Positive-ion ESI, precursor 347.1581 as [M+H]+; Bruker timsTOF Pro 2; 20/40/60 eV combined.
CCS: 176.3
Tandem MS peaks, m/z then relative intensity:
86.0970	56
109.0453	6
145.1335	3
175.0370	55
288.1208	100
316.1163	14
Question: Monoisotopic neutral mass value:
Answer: 346.1504
Question: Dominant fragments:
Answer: 288.1208 C14H17F3NO2+; 175.0370 C8H6F3O+; 86.0970 C5H12N+
Question: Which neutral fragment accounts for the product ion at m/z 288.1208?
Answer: C2H5NO
Question: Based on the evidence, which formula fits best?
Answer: C16H21F3N2O3
Question: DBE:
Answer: 6
Question: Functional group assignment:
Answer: amide, benzene ring, trifluoromethyl
Question: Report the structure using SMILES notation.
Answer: CNC(=O)C(CC(C)C)NC(=O)Cc1ccc(OC(F)(F)F)cc1
Question: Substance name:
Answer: N,4-dimethyl-2-{2-[4-(trifluoromethoxy)phenyl]acetamido}pentanamide
